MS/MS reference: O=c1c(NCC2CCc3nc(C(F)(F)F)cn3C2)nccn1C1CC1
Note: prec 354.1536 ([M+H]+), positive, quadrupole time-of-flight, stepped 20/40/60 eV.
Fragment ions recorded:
>30%	354.154 [C16H19F3N5O+]
5-30%	164.082 [C8H10N3O+]; 183.073 [C9H9F2N2+]; 334.148 [C16H18F2N5O+]; 203.079 [C9H10F3N2+]; 204.113 [C11H14N3O+]; 314.141 [C16H17FN5O+]; 163.069
Ion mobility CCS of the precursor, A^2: 172.7
